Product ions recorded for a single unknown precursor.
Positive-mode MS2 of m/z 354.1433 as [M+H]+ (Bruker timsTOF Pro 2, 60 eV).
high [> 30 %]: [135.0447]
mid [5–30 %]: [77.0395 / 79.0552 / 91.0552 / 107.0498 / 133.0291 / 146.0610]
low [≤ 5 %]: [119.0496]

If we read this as [M+H]+, the neutral should be 354.1433 - 1.0073 = 353.1360 Da.
Taking C17H18F3N3O2 from the 66 candidates at 10 ppm (+2.6 ppm error, RDBE 9).
Peak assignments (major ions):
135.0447 C8H7O2+, loss of C9H12F3N3
133.0291 C8H5O2+, loss of C9H14F3N3
119.0496 C8H7O+, loss of C9H12F3N3O
Candidate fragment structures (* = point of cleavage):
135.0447 *Cc1ccccc1C(=O)O
133.0291 *Cc1ccccc1C(=O)O
119.0496 *Cc1ccccc1C(*)=O
The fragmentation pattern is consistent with O=C(O)c1ccccc1CN1CCC(n2ccc(C(F)(F)F)n2)CC1, formula C17H18F3N3O2.
Closely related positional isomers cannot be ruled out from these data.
